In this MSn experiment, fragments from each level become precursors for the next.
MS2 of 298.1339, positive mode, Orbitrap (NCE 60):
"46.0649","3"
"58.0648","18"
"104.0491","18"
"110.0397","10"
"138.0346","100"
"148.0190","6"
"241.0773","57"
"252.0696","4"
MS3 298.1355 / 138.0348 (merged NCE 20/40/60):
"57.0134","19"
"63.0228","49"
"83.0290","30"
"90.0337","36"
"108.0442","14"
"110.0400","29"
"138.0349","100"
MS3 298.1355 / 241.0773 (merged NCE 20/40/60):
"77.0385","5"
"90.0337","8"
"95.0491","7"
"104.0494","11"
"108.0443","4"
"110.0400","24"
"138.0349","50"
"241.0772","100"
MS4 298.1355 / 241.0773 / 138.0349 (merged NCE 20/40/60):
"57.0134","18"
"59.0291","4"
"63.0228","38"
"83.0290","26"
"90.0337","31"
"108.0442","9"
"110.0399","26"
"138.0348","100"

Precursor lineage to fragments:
C17H17FN3O+, minus C3H7N gives C14H10FN2O+
Adduct	[M+H]+
Formula	C17H16FN3O
Smiles	CCC(N)c1nc2cccc(F)c2c(=O)n1-c1ccccc1
